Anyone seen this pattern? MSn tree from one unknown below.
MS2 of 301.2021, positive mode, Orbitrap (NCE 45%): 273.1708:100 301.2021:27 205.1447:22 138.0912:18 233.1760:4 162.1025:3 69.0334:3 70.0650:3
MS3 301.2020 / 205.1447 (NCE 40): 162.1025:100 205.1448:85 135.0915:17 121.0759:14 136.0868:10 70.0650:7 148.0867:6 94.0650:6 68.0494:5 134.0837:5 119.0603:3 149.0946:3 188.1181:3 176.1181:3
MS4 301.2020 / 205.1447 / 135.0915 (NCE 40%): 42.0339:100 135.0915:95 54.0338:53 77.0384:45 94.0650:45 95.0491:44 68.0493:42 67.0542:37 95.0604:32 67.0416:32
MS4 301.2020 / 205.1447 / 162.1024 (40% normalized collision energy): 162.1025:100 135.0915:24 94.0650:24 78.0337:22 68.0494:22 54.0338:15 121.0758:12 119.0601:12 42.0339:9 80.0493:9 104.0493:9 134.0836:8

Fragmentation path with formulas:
C17H25N4O+, minus C6H8O gives C11H17N4+, minus C3H6N2 gives C8H11N2+
C17H25N4O+, minus C6H8O gives C11H17N4+, minus C2H5N gives C9H12N3+
adduct: [M+H]+
formula: C17H24N4O
smiles: Cc1nc(C2CCC2)cc(N2CCN(C(=O)C3CC3)CC2)n1
